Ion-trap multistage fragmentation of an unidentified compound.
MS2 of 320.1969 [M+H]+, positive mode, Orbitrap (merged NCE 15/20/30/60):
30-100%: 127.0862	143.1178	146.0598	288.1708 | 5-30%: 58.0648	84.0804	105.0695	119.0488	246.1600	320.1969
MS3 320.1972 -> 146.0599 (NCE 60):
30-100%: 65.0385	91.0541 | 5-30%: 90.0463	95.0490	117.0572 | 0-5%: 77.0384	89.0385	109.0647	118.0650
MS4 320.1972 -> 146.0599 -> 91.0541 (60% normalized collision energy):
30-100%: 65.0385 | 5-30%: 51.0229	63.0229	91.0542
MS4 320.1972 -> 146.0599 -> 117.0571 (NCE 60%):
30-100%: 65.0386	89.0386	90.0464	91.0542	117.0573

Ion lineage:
C17H26N3O3+ -(C8H18N2O2)-> C9H8NO+ -(C2HNO)-> C7H7+
C17H26N3O3+ -(C8H18N2O2)-> C9H8NO+ -(CHO)-> C8H7N+
formula	C17H25N3O3
smiles	COCc1ccccc1CNC(=O)N1CCCN(C(C)=O)CC1
